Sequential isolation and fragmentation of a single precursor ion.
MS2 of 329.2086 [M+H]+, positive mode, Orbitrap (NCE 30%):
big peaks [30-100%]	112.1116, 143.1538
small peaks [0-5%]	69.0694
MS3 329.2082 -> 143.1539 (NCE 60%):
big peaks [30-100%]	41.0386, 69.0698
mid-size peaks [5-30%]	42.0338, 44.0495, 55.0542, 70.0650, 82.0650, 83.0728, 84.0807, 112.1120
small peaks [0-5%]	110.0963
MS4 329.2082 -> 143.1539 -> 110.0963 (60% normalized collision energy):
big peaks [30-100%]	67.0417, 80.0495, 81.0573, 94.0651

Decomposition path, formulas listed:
C17H25N6O+ -(C9H6N4O)-> C8H19N2+ -(CH7N)-> C7H12N+
MolecularFormula: C17H24N6O
Identify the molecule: 1-(1,3-dimethylpiperidin-4-yl)-1-methyl-3-(2-phenyl-2H-1,2,3-triazol-4-yl)urea
Candidate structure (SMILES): n1c(NC(=O)N(C)C2CCN(C)CC2C)cnn1-c1ccccc1
